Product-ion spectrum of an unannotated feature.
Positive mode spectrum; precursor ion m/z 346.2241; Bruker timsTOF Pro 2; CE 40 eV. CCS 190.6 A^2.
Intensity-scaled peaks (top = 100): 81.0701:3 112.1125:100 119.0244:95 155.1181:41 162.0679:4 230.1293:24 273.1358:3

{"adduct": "[M+H]+", "neutral_mass": "345.2165", "precursor_ion": "C18H28N5O2+", "fragments": "230.1293 C13H16N3O+; 162.0679 C8H8N3O+; 155.1181 C8H15N2O+; 119.0244 C6H3N2O+; 112.1125 C7H14N+; 81.0701 C6H9+", "formula": "C18H27N5O2", "rdbe": "8", "groups": "amide, nitrile, urea, piperidine", "smiles": "CC(NC(=O)NC(C)(C)C)C1CCCN(C(=O)c2c[nH]c(C#N)c2)C1"}
